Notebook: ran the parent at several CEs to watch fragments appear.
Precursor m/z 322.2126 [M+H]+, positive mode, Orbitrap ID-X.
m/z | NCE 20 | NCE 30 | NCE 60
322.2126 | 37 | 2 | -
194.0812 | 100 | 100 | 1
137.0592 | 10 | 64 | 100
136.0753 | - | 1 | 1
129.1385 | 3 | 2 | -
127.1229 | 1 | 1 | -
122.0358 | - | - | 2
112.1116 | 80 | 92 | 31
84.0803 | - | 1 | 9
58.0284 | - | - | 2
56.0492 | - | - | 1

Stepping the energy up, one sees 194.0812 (C10H12NO3+) lose its lead to 137.0592 (C8H9O2+).
Which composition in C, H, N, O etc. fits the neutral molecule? C17H27N3O3. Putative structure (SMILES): CCN1CCCC1CNCc1ccc(OCC(N)=O)c(OC)c1.
